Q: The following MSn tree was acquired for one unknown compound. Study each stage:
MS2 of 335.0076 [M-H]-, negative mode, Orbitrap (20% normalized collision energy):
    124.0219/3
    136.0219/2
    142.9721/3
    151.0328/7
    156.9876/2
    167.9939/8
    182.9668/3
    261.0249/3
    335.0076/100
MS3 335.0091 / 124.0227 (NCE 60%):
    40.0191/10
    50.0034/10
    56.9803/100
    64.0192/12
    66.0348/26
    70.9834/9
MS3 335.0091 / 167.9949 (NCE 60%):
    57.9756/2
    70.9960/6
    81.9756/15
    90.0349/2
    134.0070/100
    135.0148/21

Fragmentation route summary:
C15H12ClN2OS2-, minus C9H6ClNOS gives C6H6NS-
C15H12ClN2OS2-, minus C8H6ClNO gives C7H6NS2-
Q: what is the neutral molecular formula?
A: C15H13ClN2OS2
Q: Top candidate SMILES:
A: Cc1sc(NC(=O)CSc2ccc(Cl)cc2)c(C#N)c1C
